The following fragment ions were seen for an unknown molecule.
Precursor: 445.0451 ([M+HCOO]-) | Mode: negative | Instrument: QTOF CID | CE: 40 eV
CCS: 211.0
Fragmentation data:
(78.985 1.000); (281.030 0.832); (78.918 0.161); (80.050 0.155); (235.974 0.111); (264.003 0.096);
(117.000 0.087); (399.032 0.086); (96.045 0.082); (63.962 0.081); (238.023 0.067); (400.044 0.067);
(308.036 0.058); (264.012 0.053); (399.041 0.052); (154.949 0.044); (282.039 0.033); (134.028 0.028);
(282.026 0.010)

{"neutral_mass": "400.0456", "precursor_ion": "C17H22BrN2O5S-", "fragments": "281.030 C12H14BrN2O-, 264.003 C12H11BrNO-, 117.000 C4H5O2S-, 96.045 C5H6NO-, 80.050 C5H6N-, 78.985 CH3O2S-, 78.918 Br-, 63.962 O2S-", "diagnostic_ions": "78.918 = bromide", "formula": "C16H21BrN2O3S", "rdbe": "7", "smiles": "O=C(NC1CCS(=O)(=O)C1)NC(c1ccc(Br)cc1)C1CCC1"}
